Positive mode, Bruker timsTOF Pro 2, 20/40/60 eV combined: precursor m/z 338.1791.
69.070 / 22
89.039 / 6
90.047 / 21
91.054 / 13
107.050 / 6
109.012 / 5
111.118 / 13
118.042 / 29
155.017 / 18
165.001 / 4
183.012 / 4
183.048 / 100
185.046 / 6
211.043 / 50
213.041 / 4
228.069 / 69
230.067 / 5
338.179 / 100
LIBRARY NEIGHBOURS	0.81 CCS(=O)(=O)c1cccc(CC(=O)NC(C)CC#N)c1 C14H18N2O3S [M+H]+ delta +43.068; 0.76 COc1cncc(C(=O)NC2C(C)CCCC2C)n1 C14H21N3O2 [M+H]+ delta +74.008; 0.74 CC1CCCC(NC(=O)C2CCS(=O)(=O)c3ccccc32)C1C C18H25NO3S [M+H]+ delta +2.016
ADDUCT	[M+H]+
FORMULA	C18H27NO3S
FRAGMENTS	228.069 C10H14NO3S+; 211.043 C10H11O3S+; 183.048 C9H11O2S+; 118.042 C8H6O+; 69.070 C5H9+
GROUPS	amide; sulfone; benzene ring
SMILES	CCS(=O)(=O)c1cccc(CC(=O)NC2CC(C)CC(C)C2)c1
NAME	N-(3,5-dimethylcyclohexyl)-2-[3-(ethanesulfonyl)phenyl]acetamide
